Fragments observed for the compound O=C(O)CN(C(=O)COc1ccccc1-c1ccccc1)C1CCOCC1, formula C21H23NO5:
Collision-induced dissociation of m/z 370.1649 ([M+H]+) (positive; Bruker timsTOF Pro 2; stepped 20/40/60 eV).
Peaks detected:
85.066|12 [C5H9O+]
88.040|9 [C3H6NO2+]
115.055|9
127.055|6
129.071|9
153.071|21 [C12H9+]
154.078|12 [C12H10+]
155.086|100 [C12H11+]
160.097|4 [C7H14NO3+]
165.071|66 [C13H9+]
172.097|5 [C8H14NO3+]
181.066|6 [C13H9O+]
183.081|91 [C13H11O+]
195.081|29 [C14H11O+]
223.076|7 [C15H11O2+]
240.103|29 [C15H14NO2+]
268.097|14 [C16H14NO3+]
286.108|93 [C16H16NO4+]
370.167|20 [C21H24NO5+]
Ion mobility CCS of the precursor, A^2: 187.2
